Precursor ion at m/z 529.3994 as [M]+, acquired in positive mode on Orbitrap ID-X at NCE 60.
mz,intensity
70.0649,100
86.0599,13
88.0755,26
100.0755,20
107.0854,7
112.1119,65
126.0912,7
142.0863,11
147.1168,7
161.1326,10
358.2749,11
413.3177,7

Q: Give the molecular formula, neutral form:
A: C32H53N2O4+
Q: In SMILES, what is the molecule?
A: C=CC[N+]1(C2CC3C4CCC5CC(O)C(N6CCOCC6)CC5(C)C4CCC3(C)C2OC(C)=O)CCCC1
Q: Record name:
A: Rocuronium
